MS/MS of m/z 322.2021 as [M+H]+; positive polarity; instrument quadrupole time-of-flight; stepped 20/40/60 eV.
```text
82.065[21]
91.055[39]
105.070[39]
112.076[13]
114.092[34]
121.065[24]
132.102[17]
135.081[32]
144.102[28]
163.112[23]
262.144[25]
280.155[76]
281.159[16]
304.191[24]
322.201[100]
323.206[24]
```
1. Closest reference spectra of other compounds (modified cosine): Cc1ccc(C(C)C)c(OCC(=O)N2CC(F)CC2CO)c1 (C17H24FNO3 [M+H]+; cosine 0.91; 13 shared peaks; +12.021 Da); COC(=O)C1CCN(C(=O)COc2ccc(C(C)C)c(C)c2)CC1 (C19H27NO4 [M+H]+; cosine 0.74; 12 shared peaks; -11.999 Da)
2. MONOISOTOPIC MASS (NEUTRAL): 321.1940
3. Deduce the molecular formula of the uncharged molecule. C18H27NO4
4. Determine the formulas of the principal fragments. 280.155 C15H22NO4+, 105.070 C8H9+, 91.055 C7H7+
5. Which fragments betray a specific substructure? 91.055 = benzyl/tropylium
6. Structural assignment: COC1CC(CO)N(C(=O)COc2cc(C)ccc2C(C)C)C1
